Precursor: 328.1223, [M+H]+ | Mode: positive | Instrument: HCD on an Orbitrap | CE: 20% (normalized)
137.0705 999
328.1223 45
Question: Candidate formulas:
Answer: C8H18F5N5OS (-0.6 ppm), C16H17N5OS (-1.1 ppm), C9H19F5N3O2P (+4.6 ppm); 25 CHNOPSFCl formulas within 5 ppm
Question: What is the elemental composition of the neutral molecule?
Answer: C16H17N5OS
Question: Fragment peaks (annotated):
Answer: 137.0705 C7H9N2O+
Question: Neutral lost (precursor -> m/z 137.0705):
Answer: C9H9N3S
Question: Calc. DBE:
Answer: 11
Question: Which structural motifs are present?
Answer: amide, thiophene, pyrazole
Question: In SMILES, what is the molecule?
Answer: Cc1nn(C)c(C)c1C(=O)NCc1nccnc1-c1ccsc1
